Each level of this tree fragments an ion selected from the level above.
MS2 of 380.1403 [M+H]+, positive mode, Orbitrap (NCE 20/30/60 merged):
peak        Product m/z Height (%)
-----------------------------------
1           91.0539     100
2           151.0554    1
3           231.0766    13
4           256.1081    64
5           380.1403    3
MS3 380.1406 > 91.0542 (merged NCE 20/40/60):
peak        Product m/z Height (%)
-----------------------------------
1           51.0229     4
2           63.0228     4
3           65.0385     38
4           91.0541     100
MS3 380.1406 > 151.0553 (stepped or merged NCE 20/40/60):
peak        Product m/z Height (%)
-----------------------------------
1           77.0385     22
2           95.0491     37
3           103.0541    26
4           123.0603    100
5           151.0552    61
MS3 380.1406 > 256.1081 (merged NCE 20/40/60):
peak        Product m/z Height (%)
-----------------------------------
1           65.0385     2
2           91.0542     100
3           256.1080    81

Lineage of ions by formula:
C21H19FN3O3+ -(C14H12FN3O3)-> C7H7+
C21H19FN3O3+ -(C12H11N3O2)-> C9H8FO+
C21H19FN3O3+ -(C7H5FO)-> C14H14N3O2+
- Neutral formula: C21H18FN3O3
- Putative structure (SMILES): O=C(c1cnc(OCc2ccccc2)cn1)N1CCOc2cccc(F)c2C1
